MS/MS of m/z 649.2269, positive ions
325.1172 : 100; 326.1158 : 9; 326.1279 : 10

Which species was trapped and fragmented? [2M+H]+
Monoisotopic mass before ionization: 324.1086
What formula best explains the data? C16H15F3N2O2
Instrument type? Bruker timsTOF Pro 2
Energy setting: 20 eV
Collision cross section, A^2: 238.0
